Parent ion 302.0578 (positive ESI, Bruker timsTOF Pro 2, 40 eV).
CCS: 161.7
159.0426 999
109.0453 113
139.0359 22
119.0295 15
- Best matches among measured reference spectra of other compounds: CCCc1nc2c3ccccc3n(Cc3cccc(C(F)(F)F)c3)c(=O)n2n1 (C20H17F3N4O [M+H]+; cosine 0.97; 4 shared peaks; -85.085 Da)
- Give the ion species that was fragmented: [M+H]+
- Enter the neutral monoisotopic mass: 301.0497
- Which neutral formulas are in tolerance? C12H10F3N3OS (+2.8 ppm), C11H15ClF3NOS (-3.2 ppm), C10H13ClN5O2P (+3.3 ppm), C8H9FN7O3P (+5.6 ppm); 56 CHNOPSFCl formulas within 10 ppm
- MolecularFormula: C12H10F3N3OS
- Annotate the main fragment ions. 159.0426 C8H6F3+, 109.0453 C7H6F+
- Molecular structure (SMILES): CN(Cc1cccc(C(F)(F)F)c1)C(=O)c1cnsn1
